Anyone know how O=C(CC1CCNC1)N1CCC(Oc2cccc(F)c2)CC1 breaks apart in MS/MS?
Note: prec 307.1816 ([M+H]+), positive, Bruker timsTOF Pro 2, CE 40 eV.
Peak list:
strong (>30%): 68.050 [C4H6N+] 84.081 [C5H10N+] 112.076 [C6H10NO+]
medium (5-30%): 69.034 [C4H5O+] 196.114 [C11H15FNO+]
weak (<5%): 222.093 [C12H13FNO2+] 290.155 [C17H21FNO2+] 307.182 [C17H24FN2O2+]
